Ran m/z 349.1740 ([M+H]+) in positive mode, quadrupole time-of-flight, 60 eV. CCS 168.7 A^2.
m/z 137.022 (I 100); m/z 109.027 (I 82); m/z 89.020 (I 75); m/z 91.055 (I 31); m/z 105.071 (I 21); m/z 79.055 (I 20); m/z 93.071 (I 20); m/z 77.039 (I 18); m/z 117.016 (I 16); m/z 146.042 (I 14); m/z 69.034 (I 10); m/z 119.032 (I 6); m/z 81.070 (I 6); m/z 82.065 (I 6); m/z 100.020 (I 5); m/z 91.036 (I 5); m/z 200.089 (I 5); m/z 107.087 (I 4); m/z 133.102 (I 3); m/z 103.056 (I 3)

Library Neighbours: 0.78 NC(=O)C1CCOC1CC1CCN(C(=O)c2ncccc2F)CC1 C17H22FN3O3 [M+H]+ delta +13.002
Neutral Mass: 348.1661
Candidate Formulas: C18H27ClF2O2 (-0.1 ppm), C16H23F3N2O3 (+1.9 ppm), C21H29ClS (-3.2 ppm), C20H26FO2P (+3.7 ppm), C14H20F4N6 (-5.3 ppm); 55 CHNOPSFCl formulas within 10 ppm
Formula: C16H23F3N2O3
Precursor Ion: C16H24F3N2O3+
Fragments: 146.042 C6H6F2NO+; 137.022 C5H4F3O+; 119.032 C5H5F2O+; 109.027 C4H4F3+; 89.020 C4H3F2+; 79.055 C6H7+; 77.039 C6H5+; 69.034 C4H5O+
Smiles: NC(=O)C1CCOC1CC1CCN(C(=O)C2(C(F)(F)F)CC2)CC1
